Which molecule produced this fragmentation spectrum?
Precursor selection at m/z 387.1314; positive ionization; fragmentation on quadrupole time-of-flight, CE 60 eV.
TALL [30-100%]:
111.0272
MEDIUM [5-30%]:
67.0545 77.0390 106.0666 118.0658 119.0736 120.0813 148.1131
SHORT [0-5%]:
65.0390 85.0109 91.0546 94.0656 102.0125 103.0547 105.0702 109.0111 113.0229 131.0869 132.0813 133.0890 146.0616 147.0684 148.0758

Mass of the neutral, [M+H]+ basis: 387.1314 - 1.0073 = 386.1241 Da
Accurate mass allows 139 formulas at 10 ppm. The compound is C19H22N4OS2 (+1.6 ppm, 11 rings plus double bonds).
So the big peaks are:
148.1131 C10H14N+, loss of C9H9N3OS2
120.0813 C8H10N+, loss of C11H13N3OS2
119.0736 C8H9N+, loss of C11H14N3OS2
111.0272 C6H7S+, loss of C13H16N4OS
77.0390 C6H5+, loss of C13H18N4OS2; phenyl
The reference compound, CCc1ccc(NC(=O)C(C)Sc2nncn2CCc2cccs2)cc1, has the formula C19H22N4OS2.
